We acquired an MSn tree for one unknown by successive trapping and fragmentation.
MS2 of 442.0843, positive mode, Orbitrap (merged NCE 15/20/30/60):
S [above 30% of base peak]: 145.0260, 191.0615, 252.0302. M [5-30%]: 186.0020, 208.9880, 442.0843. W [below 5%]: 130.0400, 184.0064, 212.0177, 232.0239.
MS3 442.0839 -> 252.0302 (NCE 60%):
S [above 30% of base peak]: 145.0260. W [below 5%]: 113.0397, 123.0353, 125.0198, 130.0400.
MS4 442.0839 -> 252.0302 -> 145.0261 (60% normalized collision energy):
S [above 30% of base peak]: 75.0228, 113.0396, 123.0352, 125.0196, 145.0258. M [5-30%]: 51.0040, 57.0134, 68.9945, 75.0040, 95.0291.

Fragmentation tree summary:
C19H16F4N3O3S+ -(C10H7FN2O)-> C9H9F3NO2S+ -(C2H5NO2S)-> C7H4F3+
Precursor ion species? [M+H]+. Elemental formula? C19H15F4N3O3S. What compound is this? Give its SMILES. O=S(=O)(NCCOc1ccc(-c2ccc(F)cc2)nn1)c1ccccc1C(F)(F)F.
